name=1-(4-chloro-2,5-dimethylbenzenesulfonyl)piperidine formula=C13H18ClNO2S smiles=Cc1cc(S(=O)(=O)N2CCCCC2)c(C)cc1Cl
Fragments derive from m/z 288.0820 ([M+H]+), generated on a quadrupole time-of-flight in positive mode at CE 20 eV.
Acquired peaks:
84.081 (69), 85.088 (21), 103.054 (2), 139.032 (45), 167.038 (9), 202.994 (46), 288.083 (100)
Ion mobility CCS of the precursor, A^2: 159.9
